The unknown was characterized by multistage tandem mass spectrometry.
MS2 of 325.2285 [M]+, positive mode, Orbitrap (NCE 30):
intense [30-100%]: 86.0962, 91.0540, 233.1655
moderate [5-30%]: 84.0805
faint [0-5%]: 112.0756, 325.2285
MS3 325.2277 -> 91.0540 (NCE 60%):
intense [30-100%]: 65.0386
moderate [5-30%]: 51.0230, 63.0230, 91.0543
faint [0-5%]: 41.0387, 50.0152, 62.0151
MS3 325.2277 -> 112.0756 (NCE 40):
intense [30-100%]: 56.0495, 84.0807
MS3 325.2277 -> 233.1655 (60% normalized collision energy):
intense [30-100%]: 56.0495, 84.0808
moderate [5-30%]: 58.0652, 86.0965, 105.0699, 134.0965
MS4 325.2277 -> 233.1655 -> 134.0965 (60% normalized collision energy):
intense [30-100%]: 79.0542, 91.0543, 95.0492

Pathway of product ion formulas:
C21H29N2O+ -(C14H22N2O)-> C7H7+
C21H29N2O+ -(C15H19N)-> C6H10NO+
C21H29N2O+ -(C7H8)-> C14H21N2O+ -(C5H9NO)-> C9H12N+
Q: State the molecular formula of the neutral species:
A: C21H29N2O+
Q: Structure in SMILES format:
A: CC[N+](CC)(CC(=O)Nc1c(C)cccc1C)Cc1ccccc1
Q: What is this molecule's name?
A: Denatonium
